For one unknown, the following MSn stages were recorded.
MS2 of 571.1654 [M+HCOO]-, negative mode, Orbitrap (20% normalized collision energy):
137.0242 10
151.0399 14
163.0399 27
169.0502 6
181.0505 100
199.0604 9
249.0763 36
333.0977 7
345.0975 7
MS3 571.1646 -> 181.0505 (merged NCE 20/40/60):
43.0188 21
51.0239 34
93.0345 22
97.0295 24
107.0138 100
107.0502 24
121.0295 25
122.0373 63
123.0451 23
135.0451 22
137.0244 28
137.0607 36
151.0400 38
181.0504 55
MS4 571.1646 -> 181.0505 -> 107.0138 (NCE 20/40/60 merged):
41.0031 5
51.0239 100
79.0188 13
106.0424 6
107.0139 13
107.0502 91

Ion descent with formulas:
C25H31O15- -(C16H22O11)-> C9H9O4- -(C3H6O2)-> C6H3O2-
Formula: C24H30O13
Class: Phenylpropanoids and polyketides > Tannins > Hydrolyzable tannins
Name: 6-O-Veratroylcatalpol
Smiles: COc1ccc(C(=O)OC2C3C=COC(OC4OC(CO)C(O)C(O)C4O)C3C3(CO)OC23)cc1OC
